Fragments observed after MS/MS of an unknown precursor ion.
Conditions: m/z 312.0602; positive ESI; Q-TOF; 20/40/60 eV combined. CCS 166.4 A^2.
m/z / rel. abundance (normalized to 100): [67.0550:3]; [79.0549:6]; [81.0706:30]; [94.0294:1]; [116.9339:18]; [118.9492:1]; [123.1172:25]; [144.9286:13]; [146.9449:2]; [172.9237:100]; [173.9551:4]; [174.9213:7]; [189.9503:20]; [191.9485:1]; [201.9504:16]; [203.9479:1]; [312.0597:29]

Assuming [M+H-H2O]+, subtracting the adduct gives 312.0602 + 17.0033 = 329.0635 Da for the neutral.
The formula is C14H20BrNO3 (+2.5 ppm, RDBE 5).
Assign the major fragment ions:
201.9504 C6H5BrNO2+, loss of C8H14
189.9503 C5H5BrNO2+, loss of C9H14
172.9237 C5H2BrO2+, loss of C9H17N
144.9286 C4H2BrO+, loss of C10H17NO
123.1172 C9H15+, loss of C5H4BrNO2
116.9339 C3H2Br+, loss of C11H17NO2
81.0706 C6H9+, loss of C8H10BrNO2
Rough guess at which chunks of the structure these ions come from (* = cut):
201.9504 *CNC(=O)c1coc(Br)c1
189.9503 *NC(=O)c1coc(Br)c1
172.9237 *C(=O)c1coc(Br)c1
144.9286 *c1coc(Br)c1
Which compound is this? 5-bromo-N-(2-cyclohexyl-2-hydroxypropyl)furan-3-carboxamide, C14H20BrNO3, SMILES CC(O)(CNC(=O)c1coc(Br)c1)C1CCCCC1.
